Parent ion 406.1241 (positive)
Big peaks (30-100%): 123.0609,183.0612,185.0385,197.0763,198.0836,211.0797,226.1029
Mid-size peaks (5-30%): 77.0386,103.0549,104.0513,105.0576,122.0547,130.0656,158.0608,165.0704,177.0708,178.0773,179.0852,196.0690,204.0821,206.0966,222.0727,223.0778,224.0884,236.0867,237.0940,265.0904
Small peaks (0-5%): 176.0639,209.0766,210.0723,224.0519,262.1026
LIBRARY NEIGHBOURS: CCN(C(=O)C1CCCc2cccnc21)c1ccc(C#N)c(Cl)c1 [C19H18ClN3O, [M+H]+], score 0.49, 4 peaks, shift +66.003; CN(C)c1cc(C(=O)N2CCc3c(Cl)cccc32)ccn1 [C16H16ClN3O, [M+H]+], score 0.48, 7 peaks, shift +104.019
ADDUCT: [M+H]+
NEUTRAL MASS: 405.1159
CANDIDATE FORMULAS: C18H19N3O8 (-1.0 ppm), C19H20FN3O4S (+2.4 ppm), C14H27Cl2FN3O3P (+4.2 ppm), C21H18F3NO4 (-4.9 ppm), C14H25ClFNO9 (-8.3 ppm); 165 CHNOPSFCl formulas within 10 ppm
FORMULA: C19H20FN3O4S
FRAGMENTS: 177.0708 C11H10FO+, 130.0656 C9H8N+, 123.0609 C8H8F+, 105.0576 C7H7N+, 77.0386 C6H5+
DIAGNOSTIC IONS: 77.0386 = phenyl
SMILES: NS(=O)(=O)c1cccc(N2CC(C(=O)NCCc3ccc(F)cc3)CC2=O)c1
NAME: N-[2-(4-fluorophenyl)ethyl]-5-oxo-1-(3-sulfamoylphenyl)pyrrolidine-3-carboxamide
INSTRUMENT: Bruker timsTOF Pro 2
COLLISION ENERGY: 60 eV
CCS: 190.9
